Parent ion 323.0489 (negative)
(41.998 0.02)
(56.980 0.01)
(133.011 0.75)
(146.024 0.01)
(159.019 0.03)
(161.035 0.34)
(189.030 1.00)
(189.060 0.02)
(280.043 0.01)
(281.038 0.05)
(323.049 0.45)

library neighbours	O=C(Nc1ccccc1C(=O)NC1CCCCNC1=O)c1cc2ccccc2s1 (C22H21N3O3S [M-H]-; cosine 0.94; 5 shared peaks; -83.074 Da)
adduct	[M-H]-
neutral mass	324.0569
formula	C17H12N2O3S
rdbe	13
smiles	c12cc(NC(=O)c3cc4ccccc4s3)ccc1OCC(=O)N2
instrument	Orbitrap ID-X
collision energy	merged NCE 20/30/60
